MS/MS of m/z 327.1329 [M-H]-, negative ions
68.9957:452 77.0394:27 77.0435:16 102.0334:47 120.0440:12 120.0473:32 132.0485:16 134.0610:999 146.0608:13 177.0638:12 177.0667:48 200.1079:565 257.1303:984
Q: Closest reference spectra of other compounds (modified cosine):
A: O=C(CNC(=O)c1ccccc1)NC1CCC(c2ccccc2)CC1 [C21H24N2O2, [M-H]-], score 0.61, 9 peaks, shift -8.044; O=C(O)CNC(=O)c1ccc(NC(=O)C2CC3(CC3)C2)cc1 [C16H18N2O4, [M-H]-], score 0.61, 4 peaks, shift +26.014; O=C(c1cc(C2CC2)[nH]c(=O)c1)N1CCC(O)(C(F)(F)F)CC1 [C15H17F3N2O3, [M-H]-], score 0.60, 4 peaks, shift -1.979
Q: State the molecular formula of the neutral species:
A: C16H19F3N2O2
Q: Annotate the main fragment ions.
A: 257.1303 C15H17N2O2-, 200.1079 C13H14NO-, 177.0667 C9H9N2O2-, 134.0610 C8H8NO-, 102.0334 C7H4N-, 68.9957 CF3-
Q: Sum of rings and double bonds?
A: 7
Q: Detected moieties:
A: amide; benzene ring; trifluoromethyl
Q: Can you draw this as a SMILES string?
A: CNC(=O)c1cccc(C(=O)NC2(C(F)(F)F)CCCCC2)c1
Q: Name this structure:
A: N1-methyl-N3-[1-(trifluoromethyl)cyclohexyl]benzene-1,3-dicarboxamide
Q: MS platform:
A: Bruker timsTOF Pro 2
Q: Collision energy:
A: 40 eV
Q: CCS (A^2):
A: 175.8
